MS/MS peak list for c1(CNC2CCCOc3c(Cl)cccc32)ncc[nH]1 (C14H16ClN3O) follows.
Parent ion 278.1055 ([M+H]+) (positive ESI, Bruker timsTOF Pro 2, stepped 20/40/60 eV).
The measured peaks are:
77.0390 (6) (C6H5+)
81.0450 (100) (C4H5N2+)
91.0544 (7) (C7H7+)
98.0715 (62) (C4H8N3+)
103.0548 (5) (C8H7+)
115.0545 (13) (C9H7+)
117.0702 (24) (C9H9+)
125.0157 (26) (C7H6Cl+)
127.0546 (11) (C10H7+)
131.0496 (35) (C9H7O+)
141.0107 (15) (C7H6ClO+)
145.0653 (41) (C10H9O+)
146.0729 (68)
181.0421 (74) (C10H10ClO+)
CCS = 157.3
